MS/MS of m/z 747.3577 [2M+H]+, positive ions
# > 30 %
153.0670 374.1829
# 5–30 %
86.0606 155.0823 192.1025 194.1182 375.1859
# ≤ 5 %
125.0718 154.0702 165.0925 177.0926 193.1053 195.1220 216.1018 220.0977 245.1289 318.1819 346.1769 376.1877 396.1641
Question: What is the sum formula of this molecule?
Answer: C18H23N5O4
Question: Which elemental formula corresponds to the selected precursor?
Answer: C36H47N10O8+
Question: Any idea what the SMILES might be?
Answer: COc1cc2c(cc1OC)CN(C(=O)c1cn(CC(=O)N(C)C)nn1)CC2
Question: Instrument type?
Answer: Bruker timsTOF Pro 2
Question: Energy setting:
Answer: stepped 20/40/60 eV
Question: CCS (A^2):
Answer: 269.7
